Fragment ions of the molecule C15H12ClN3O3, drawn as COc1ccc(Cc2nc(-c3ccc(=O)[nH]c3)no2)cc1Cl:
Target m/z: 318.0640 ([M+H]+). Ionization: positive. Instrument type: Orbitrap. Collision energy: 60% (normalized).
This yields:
**TALL** 121.039, 155.026 [C8H8ClO+]
**MEDIUM** 135.043 [C6H5N3O+], 136.050 [C6H6N3O+], 137.034, 141.010 [C7H6ClO+]
**SHORT** 105.033 [C7H5O+], 167.997, 240.077 [C13H10N3O2+], 268.072 [C14H10N3O3+], 303.041 [C14H10ClN3O3+]
